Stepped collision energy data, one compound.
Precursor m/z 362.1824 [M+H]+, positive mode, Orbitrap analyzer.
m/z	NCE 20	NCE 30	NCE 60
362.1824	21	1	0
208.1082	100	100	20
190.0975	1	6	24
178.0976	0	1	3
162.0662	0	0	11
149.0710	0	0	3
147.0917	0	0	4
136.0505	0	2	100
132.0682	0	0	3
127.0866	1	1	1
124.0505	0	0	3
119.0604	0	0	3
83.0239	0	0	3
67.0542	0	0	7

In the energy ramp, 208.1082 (C10H14N3O2+) starts as the base peak and 136.0505 (C6H6N3O+) ends as it.
{"fragments": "208.1082 C10H14N3O2+, 190.0975 C10H12N3O+, 162.0662 C8H8N3O+, 136.0505 C6H6N3O+", "formula": "C17H23N5O4", "smiles": "CC(C)c1cc(NC(=O)C(=O)Nc2cc(C3CCCOC3)nn2C)no1"}
